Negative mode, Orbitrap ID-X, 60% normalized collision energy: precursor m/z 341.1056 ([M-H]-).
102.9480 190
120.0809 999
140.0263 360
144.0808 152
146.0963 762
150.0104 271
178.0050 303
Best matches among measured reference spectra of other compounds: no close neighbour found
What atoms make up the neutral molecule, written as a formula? C19H19ClN2O2
Fragment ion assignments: 178.0050 C9H5ClNO-; 150.0104 C8H5ClN-; 146.0963 C10H12N-; 140.0263 C7H7ClN-; 120.0809 C8H10N-
Functional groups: imide, aniline nitrogen, benzene ring, aryl chloride
Can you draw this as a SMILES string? CCc1ccc(NC2CC(=O)N(c3ccc(Cl)cc3C)C2=O)cc1
